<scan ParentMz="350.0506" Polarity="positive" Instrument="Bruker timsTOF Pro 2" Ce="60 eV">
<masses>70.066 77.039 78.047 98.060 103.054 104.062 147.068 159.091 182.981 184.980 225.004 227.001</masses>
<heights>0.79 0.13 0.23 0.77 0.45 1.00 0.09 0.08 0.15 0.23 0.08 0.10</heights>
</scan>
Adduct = [M+H]+
Neutral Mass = 349.0426
Diagnostic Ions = 77.039 = phenyl
Formula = C15H16BrN3O2
Rdbe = 9
Groups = lactam, benzene ring, aryl bromide
Smiles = Cc1cc(-c2noc(C3CCC(=O)NC3)n2)cc(C)c1Br
Name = 5-[3-(4-bromo-3,5-dimethylphenyl)-1,2,4-oxadiazol-5-yl]piperidin-2-one
